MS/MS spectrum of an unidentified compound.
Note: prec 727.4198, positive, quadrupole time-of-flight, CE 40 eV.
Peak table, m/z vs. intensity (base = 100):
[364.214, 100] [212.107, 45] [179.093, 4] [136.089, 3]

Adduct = [2M+H]+
Precursor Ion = C42H51N10O2+
Formula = C21H25N5O
Smiles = Cc1cc(C(=O)NCCc2nnc3n2CCC3)c(C)n1Cc1ccccc1
